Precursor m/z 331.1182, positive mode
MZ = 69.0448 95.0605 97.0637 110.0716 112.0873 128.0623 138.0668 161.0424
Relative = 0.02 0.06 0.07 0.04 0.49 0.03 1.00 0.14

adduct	[M+H]+
neutral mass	330.1104
formula	C14H14F4N4O
fragments	138.0668 C6H8N3O+, 112.0873 C5H10N3+, 95.0605 C5H7N2+
name	3-(1,3-dimethyl-1H-pyrazol-5-yl)-1-[2,2,2-trifluoro-1-(4-fluorophenyl)ethyl]urea
smiles	n1c(C)cc(NC(=O)NC(c2ccc(F)cc2)C(F)(F)F)n1C
instrument	Bruker timsTOF Pro 2
collision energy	40 eV
ccs	176.0
